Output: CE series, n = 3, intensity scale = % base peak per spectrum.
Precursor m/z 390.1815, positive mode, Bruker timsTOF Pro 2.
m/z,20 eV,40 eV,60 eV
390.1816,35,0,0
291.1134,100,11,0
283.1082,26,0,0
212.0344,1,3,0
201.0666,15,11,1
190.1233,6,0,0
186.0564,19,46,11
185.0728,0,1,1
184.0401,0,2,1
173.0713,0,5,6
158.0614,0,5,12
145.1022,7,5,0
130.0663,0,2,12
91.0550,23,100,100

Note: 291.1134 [C18H15N2O2+] is the top peak at low CE, replaced by 91.0550 [C7H7+] once the energy is high.
{"adduct": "[M+H]+", "formula": "C23H23N3O3", "smiles": "C=C(C)CNC(=O)C12CCC(=O)N1c1ccccc1C(=O)N2Cc1ccccc1"}
